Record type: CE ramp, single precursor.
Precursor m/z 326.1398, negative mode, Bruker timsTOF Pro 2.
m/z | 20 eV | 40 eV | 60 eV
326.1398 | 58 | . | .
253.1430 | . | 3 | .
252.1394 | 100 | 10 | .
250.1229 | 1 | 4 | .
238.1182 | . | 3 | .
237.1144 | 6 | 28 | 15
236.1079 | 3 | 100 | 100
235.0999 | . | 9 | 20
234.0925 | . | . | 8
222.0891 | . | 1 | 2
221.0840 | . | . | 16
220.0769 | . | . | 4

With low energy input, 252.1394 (C17H18NO-) is the prominent product ion; with high energy input, 236.1079 (C16H14NO-) is.
Which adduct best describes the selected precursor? [M-H]-. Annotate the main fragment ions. 252.1394 C17H18NO-; 236.1079 C16H14NO-. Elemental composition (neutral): C19H21NO4. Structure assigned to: rac-(2R,3R)-2-[5-(4-methoxy-2,6-dimethylphenyl)pyridin-3-yl]oxolane-3-carboxylic acid. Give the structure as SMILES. COc1cc(C)c(-c2cncc(C3OCCC3C(=O)O)c2)c(C)c1.
